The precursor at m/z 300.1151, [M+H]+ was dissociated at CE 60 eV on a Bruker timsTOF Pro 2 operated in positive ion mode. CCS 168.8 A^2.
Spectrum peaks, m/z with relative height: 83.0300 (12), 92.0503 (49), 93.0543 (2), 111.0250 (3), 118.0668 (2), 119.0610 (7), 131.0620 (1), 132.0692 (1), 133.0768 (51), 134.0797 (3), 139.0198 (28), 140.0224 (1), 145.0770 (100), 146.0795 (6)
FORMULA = C16H14FN3O2
FRAGMENTS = 139.0198 C7H4FO2+, 83.0300 C5H4F+
SMILES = O=C(NCCc1nc2ccccc2[nH]1)c1c(O)cccc1F
